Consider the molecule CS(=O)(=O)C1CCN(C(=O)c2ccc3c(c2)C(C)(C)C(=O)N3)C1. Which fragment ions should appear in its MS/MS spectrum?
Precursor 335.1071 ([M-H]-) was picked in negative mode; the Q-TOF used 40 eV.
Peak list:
# >30%
215.0828 [C12H11N2O2-],255.1143 [C15H15N2O2-]
# 5-30%
159.0691 [C10H9NO-],240.0908 [C14H12N2O2-],320.0836 [C15H16N2O4S-],335.1080 [C16H19N2O4S-]
# <5%
78.9861 [CH3O2S-],187.0640 [C11H9NO2-],253.0989
CCS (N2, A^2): 184.8
